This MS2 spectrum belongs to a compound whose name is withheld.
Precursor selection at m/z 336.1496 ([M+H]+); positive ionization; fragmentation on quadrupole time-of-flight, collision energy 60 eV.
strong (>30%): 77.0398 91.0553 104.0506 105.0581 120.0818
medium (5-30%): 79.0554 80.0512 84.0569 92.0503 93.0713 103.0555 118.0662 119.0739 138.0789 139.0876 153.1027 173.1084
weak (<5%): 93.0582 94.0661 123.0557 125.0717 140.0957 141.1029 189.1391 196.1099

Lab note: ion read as [M+H]+, so M = 336.1496 - 1.0073 = 335.1423 Da.
Formula: C15H21N5O2S, +2.2 ppm, RDBE 8 (one of 48 candidates at 10 ppm).
Product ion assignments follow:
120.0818 C8H10N+, loss of C7H12N4O2S
105.0581 C7H7N+, loss of C8H15N4O2S
104.0506 C7H6N+, loss of C8H16N4O2S
91.0553 C7H7+, loss of C8H15N5O2S
77.0398 C6H5+, loss of C9H17N5O2S; phenyl
For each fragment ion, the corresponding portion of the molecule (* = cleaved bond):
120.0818 *c1cccc(N(C)C)c1
77.0398 *c1cccc(*)c1
Compound: CN(C)c1cccc(S(=O)(=O)N2CCCC2c2nncn2C)c1; Formula: C15H21N5O2S
